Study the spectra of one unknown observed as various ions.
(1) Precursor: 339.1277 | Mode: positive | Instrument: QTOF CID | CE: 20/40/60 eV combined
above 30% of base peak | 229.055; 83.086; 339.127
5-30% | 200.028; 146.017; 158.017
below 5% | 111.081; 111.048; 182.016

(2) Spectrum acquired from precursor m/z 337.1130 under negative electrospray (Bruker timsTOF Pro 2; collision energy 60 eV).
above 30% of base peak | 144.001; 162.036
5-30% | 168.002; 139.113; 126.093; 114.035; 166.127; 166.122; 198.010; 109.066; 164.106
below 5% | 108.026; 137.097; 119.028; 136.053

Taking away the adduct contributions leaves 338.1204 from 339.1277 as [M+H]+, 338.1203 from 337.1130 as [M-H]-.
Elemental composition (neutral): C17H20ClFN2O2
Which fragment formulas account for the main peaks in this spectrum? from the [M+H]+ precursor, 229.055 C10H11ClFN2O+; 200.028 C9H8ClFNO+; 158.017 C7H6ClFN+; 146.017 C6H6ClFN+; 83.086 C6H11+
Annotated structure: N(C(=O)C1CN(C(=O)C2CCCCC2)C1)c1cccc(F)c1Cl
